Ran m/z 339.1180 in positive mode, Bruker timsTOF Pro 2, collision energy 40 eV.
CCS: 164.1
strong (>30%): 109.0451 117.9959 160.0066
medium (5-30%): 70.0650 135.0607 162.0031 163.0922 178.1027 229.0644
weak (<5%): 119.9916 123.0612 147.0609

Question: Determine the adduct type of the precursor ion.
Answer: [M+H]+
Question: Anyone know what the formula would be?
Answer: C16H19FN2O3S
Question: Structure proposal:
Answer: Cc1noc(C)c1S(=O)(=O)N1CCCC1Cc1cccc(F)c1
